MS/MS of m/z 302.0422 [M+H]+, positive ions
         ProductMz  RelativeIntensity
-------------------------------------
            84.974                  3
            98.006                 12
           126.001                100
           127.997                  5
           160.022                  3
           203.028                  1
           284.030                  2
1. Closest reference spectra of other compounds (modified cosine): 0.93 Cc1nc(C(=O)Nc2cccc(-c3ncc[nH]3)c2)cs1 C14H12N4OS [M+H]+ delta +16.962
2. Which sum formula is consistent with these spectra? C14H11N3OS2
3. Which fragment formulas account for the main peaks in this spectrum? 160.022 C9H6NS+; 126.001 C5H4NOS+; 98.006 C4H4NS+
4. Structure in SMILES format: Cc1nc(C(=O)Nc2cccc(-c3nccs3)c2)cs1
5. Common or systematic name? 2-methyl-N-[3-(1,3-thiazol-2-yl)phenyl]-1,3-thiazole-4-carboxamide
6. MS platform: Bruker timsTOF Pro 2
7. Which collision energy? 40 eV
8. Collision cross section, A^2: 171.7
